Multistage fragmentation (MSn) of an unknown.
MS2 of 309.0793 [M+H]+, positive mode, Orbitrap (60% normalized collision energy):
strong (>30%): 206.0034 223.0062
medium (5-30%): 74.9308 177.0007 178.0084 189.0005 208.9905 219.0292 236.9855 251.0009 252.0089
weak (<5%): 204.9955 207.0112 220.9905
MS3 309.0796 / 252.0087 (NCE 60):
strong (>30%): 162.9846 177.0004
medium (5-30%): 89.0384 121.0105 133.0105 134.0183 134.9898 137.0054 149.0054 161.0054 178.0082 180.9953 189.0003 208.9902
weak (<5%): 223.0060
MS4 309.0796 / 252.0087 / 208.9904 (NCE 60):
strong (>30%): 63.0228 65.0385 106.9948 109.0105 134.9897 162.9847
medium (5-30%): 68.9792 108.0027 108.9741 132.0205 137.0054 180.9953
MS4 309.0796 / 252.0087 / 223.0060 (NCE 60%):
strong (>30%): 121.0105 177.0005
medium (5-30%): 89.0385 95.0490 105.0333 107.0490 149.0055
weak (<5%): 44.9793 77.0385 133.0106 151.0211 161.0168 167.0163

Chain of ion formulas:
C15H17O5S+, minus C4H9 gives C11H8O5S+, minus C2H3O gives C9H5O4S+
C15H17O5S+, minus C4H9 gives C11H8O5S+, minus CHO gives C10H7O4S+
1. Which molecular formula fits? C15H16O5S
2. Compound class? Organoheterocyclic compounds / Isothiochromenes
3. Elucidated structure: COc1ccc2cc(C(=O)OC(C)C)sc(=O)c2c1OC
